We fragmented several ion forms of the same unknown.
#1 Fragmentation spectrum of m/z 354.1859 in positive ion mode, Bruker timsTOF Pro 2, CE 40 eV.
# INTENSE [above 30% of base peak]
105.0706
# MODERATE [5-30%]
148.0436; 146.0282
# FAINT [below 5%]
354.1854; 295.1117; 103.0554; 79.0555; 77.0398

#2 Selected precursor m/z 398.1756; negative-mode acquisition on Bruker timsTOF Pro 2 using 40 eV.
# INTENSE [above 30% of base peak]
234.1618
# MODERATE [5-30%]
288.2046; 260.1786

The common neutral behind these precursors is 353.1786 from 354.1859 as [M+H]+; 353.1774 from 398.1756 as [M+HCOO]-.
1. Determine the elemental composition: C17H27N3O3S
2. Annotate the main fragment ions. from the [M+HCOO]- precursor, 234.1618 C13H20N3O-
3. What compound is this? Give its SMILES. CCN(C)Cc1cccc(CNC(=O)CN2CCS(=O)(=O)CC2)c1
